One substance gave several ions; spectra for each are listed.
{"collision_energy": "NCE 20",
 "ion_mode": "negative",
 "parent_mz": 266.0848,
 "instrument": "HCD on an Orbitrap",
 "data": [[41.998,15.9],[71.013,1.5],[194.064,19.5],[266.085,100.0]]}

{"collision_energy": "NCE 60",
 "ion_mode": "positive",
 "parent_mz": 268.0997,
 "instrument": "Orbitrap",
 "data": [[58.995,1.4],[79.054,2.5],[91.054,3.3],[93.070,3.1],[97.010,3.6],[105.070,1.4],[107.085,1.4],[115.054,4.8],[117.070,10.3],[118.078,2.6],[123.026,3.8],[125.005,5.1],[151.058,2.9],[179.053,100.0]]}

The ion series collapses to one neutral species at 267.0921 from 266.0848 as [M-H]-, 267.0924 from 268.0997 as [M+H]+.
Formula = C13H17NO3S
Fragments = from the [M+H]+ precursor, 179.053 C10H11OS+, 125.005 C6H5OS+, 123.026 C7H7S+, 97.010 C5H5S+
Smiles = O=C(O)CCNC(=O)c1cc2c(s1)CCCCC2
